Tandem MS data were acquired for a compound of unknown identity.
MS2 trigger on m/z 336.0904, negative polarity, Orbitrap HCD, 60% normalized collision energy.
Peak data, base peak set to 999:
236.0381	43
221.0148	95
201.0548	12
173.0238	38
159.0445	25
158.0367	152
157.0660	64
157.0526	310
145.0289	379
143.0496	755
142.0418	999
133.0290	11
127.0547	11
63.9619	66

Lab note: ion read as [M-H]-, so M = 336.0904 + 1.0073 = 337.0977 Da.
formula_candidates=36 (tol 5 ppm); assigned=C16H19NO5S; error=-2.1 ppm; rdbe=8
Working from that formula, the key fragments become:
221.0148 C10H7NO3S-, loss of C6H11O2
157.0660 C11H9O-, loss of C5H9NO4S
143.0496 C10H7O-, loss of C6H11NO4S
142.0418 C10H6O-, loss of C6H12NO4S
63.9619 O2S-, loss of C16H18NO3
Hence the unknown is c1ccc2c(S(=O)(=O)NC(C(=O)O)C(C)C)ccc(OC)c2c1, corresponding to C16H19NO5S.
